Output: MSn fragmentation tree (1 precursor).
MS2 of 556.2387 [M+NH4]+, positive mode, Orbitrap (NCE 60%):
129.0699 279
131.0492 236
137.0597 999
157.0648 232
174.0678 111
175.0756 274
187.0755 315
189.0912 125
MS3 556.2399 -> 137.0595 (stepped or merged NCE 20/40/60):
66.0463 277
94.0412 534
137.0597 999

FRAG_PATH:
C26H38NO12+ -(C18H29NO10)-> C8H9O2+
Formula	C26H34O12
Class	Lignans, neolignans and related compounds > Lignan glycosides
Smiles	COc1cc(C(O)C2COC(c3ccc(OC4OC(CO)C(O)C(O)C4O)c(OC)c3)C2CO)ccc1O
